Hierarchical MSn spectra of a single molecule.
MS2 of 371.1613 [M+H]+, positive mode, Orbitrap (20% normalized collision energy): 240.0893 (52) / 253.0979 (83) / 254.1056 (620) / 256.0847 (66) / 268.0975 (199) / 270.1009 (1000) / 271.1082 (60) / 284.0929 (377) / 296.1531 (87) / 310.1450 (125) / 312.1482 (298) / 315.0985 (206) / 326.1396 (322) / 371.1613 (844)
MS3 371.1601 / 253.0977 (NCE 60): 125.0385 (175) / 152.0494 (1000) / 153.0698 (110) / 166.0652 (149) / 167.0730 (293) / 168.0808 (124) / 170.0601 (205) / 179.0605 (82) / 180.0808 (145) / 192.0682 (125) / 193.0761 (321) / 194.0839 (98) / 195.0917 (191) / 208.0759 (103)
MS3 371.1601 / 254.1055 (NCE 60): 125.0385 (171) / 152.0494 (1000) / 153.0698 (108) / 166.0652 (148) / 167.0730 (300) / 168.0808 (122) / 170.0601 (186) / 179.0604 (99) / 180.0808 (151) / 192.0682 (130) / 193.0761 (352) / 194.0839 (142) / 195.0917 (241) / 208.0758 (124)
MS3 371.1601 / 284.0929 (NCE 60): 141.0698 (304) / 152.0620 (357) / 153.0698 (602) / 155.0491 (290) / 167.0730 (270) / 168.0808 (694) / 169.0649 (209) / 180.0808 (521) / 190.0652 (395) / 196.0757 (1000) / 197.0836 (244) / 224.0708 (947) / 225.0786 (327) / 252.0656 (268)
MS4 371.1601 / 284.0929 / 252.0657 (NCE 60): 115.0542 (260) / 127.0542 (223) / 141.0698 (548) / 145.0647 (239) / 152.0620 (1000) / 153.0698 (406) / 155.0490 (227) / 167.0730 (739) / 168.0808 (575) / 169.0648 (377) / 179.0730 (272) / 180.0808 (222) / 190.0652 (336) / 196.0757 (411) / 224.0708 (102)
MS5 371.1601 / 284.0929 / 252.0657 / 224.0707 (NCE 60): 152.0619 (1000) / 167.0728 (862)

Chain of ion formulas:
C20H23N2O5+, minus C5H10O3 gives C15H13N2O2+
C20H23N2O5+, minus C5H9O3 gives C15H14N2O2+
C20H23N2O5+, minus C4H9NO gives C16H14NO4+, minus CH4O gives C15H10NO3+, minus CO gives C14H10NO2+
{"formula": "C20H22N2O5", "smiles": "COC(=O)c1c(C)nc(C)c(C(=O)OCC(C)C)c1-c1ccccc1N=O", "name": "Dehydronitrosonisoldipine"}
